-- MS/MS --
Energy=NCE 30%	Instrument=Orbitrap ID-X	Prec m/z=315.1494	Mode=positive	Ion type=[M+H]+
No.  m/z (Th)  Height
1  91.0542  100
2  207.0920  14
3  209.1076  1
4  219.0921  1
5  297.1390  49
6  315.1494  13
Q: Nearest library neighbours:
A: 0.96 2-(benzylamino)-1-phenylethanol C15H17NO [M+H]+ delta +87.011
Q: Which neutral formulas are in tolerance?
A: C21H18N2O (+0.7 ppm), C9H21F2N6O2P (-3.3 ppm), C11H24F2N4S2 (+3.4 ppm); 20 CHNOPSFCl formulas within 5 ppm
Q: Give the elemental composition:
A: C21H18N2O
Q: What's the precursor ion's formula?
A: C21H19N2O+
Q: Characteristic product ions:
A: 91.0542 = benzyl/tropylium
Q: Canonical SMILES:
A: OC(c1ccccc1)c1nc2ccccc2n1Cc1ccccc1
